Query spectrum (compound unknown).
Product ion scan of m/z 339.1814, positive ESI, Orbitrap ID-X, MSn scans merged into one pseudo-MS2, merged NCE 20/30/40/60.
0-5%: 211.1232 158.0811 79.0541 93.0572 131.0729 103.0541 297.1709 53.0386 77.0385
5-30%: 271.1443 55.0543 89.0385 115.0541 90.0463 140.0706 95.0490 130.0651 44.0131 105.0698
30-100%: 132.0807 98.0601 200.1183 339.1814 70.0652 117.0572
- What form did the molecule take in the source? [M+H]+
- Neutral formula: C19H22N4O2
- Putative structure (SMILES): CC(=O)N1CCC(C(=O)N2CC(n3cccn3)Cc3ccccc32)C1
